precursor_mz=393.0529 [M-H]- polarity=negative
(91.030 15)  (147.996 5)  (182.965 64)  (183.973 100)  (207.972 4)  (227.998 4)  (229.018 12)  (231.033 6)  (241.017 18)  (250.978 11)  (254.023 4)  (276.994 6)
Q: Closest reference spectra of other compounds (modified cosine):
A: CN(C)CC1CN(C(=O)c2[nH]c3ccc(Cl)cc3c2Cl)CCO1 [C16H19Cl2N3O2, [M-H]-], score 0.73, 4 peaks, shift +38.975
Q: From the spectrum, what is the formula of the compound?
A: C17H16Cl2N4O3
Q: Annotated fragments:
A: 241.017 C13H6ClN2O-, 229.018 C12H6ClN2O-, 183.973 C8H4Cl2N-, 182.965 C8H3Cl2N-, 91.030 C5H3N2-
Q: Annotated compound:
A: (3R,5R)-1-(3,5-dichloro-1H-indole-2-carbonyl)-5-(5-ethyl-1,3,4-oxadiazol-2-yl)pyrrolidin-3-ol
Q: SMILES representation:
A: CCc1nnc(C2CC(O)CN2C(=O)c2[nH]c3ccc(Cl)cc3c2Cl)o1
Q: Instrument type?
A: Bruker timsTOF Pro 2
Q: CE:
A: 60 eV
Q: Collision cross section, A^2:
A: 183.9
